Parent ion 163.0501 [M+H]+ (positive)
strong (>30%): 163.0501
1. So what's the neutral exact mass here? 162.0429
2. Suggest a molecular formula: C8H6N2O2
3. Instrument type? Orbitrap ID-X
4. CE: NCE 20%
